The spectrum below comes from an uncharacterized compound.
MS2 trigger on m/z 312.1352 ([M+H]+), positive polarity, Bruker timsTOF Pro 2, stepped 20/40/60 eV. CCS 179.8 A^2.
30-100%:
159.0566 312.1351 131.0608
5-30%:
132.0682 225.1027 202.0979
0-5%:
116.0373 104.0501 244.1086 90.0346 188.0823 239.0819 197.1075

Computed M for [M+H]+: 312.1352 - 1.0073 = 311.1279
10 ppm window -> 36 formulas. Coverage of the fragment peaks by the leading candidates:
C17H17N3O3 +3.0 ppm, 100%
C12H18ClN7O +5.7 ppm, 99%
C11H18N7O2P +6.3 ppm, 100%
C10H14FN9O2 +8.0 ppm, 100%
Rather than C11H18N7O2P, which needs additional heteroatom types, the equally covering C17H17N3O3 is selected (+3.0 ppm, RDBE 11).
Consistent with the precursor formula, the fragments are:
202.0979 C11H12N3O+, loss of C6H6O2
159.0566 C9H7N2O+, loss of C8H11NO2
132.0682 C8H8N2+, loss of C9H10NO3
131.0608 C8H7N2+, loss of C9H11NO3
116.0373 C7H4N2+, loss of C10H14NO3
Record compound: 5-[2-(furan-2-yl)morpholine-4-carbonyl]-1-methyl-1H-1,3-benzodiazole [C17H17N3O3] Cn1cnc2cc(C(=O)N3CCOC(c4ccco4)C3)ccc21
